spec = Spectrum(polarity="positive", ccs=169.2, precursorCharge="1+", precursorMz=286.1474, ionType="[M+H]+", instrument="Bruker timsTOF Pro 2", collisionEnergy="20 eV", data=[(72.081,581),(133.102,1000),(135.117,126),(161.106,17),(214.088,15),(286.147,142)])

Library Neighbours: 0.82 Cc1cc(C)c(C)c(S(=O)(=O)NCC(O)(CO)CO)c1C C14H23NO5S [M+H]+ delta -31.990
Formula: C14H23NO3S
Fragments: 135.117 C10H15+; 133.102 C10H13+; 72.081 C4H10N+
Groups: alcohol; sulfonamide; benzene ring
Smiles: C(C)C(CO)NS(=O)(=O)c1c(C)c(C)cc(C)c1C
Name: N-(1-hydroxybutan-2-yl)-2,3,5,6-tetramethylbenzene-1-sulfonamide
